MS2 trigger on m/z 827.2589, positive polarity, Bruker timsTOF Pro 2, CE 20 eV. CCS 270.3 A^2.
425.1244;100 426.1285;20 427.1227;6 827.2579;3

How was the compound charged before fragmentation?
[2M+Na]+
Neutral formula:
C21H23ClN2O4
